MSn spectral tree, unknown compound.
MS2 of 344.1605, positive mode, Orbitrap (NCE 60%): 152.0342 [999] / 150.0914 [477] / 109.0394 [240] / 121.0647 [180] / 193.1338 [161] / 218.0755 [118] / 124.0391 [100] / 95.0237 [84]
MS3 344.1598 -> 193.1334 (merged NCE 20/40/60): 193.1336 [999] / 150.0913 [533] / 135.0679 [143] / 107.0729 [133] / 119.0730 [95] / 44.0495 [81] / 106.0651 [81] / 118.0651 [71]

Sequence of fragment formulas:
C18H22N3O4+ -(C7H5NO3)-> C11H17N2O+
- Note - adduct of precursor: [M+H]+
- Which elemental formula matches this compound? C18H21N3O4
- Annotation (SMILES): COc1cccc(N2CCN(C(=O)c3c[nH]c(=O)cc3OC)CC2)c1
